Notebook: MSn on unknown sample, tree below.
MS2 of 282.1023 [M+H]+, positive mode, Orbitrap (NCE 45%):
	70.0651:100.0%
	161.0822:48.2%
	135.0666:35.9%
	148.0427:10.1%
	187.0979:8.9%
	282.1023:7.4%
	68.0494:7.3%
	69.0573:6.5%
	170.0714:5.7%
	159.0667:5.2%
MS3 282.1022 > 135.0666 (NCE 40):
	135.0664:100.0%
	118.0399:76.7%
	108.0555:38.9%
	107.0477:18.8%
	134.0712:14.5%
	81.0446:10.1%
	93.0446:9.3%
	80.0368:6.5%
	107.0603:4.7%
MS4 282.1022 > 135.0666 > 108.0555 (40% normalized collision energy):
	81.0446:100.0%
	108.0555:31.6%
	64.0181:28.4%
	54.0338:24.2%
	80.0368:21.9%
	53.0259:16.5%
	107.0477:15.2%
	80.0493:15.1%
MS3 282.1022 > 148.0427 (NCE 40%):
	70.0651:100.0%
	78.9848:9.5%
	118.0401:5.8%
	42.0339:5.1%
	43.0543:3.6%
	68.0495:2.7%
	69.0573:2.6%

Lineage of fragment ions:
C11H16N5O2S+ -(C5H9NO2S)-> C6H7N4+ -(CHN)-> C5H6N3+
C11H16N5O2S+ -(C6H6N4)-> C5H10NO2S+
formula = C11H15N5O2S
smiles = CS(=O)(=O)NC1CC(Nc2ncnc3[nH]ccc23)C1
